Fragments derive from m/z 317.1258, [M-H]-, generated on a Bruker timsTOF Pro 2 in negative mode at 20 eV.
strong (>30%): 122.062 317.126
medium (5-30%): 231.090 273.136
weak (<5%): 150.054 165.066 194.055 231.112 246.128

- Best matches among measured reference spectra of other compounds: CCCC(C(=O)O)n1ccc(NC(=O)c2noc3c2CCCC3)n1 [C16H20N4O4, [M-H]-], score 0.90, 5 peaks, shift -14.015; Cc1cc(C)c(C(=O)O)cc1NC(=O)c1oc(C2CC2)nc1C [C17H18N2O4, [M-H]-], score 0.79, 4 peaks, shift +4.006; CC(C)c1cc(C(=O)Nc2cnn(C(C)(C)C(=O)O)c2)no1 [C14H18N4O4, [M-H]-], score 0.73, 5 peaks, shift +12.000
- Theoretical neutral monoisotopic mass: 318.1328
- Which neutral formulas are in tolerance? C15H18N4O4 (+0.9 ppm), C15H26O3S2 (+2.3 ppm), C18H17F3N2 (-4.1 ppm), C13H23N2O5P (-4.3 ppm); 45 CHNOPSFCl formulas within 10 ppm
- Identify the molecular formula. C15H18N4O4
- Peak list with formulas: 273.136 C14H17N4O2-; 231.090 C11H11N4O2-; 165.066 C8H9N2O2-; 122.062 C7H8NO-
- Can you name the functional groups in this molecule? carboxylic acid, amide, pyrazole
- Compound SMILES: CC(C)(C(=O)O)n1ccc(NC(=O)c2noc3c2CCCC3)n1
- Name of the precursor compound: 2-methyl-2-[3-(4,5,6,7-tetrahydro-1,2-benzoxazole-3-amido)-1H-pyrazol-1-yl]propanoic acid
